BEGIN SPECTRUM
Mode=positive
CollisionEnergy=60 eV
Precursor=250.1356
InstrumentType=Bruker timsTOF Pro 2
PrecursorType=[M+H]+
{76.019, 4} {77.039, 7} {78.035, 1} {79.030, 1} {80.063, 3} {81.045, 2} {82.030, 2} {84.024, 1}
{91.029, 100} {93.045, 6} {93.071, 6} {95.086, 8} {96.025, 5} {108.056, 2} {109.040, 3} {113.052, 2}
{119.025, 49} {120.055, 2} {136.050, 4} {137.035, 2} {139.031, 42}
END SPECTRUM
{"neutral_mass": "249.1277", "precursor_ion": "C13H17FN3O+", "fragments": "139.031 C6H4FN2O+; 119.025 C6H3N2O+; 91.029 C5H3N2+", "formula": "C13H16FN3O", "rdbe": "7", "groups": "urea, pyridine, aryl fluoride", "smiles": "c1(F)ncccc1NC(=O)N1CC2CCCCC21"}
